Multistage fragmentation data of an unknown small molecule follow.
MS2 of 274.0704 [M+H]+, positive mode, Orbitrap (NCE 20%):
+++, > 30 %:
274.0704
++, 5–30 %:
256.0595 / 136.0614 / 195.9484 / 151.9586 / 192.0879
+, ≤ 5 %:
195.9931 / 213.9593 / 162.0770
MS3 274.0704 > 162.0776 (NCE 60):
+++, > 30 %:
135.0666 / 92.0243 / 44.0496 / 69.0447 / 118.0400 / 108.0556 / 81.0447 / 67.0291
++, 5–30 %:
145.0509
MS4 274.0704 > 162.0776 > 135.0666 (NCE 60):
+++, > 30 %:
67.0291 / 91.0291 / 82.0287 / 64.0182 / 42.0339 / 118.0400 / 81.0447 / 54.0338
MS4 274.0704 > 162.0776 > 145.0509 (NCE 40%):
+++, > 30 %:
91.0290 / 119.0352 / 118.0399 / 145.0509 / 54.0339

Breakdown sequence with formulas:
C8H13N5O4P+ -(CH5O4P)-> C7H8N5+ -(CHN)-> C6H7N4+
C8H13N5O4P+ -(CH5O4P)-> C7H8N5+ -(H3N)-> C7H5N4+
{"formula": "C8H12N5O4P", "smiles": "Nc1ncnc2c1ncn2CCOCP(=O)(O)O", "name": "Adefovir"}
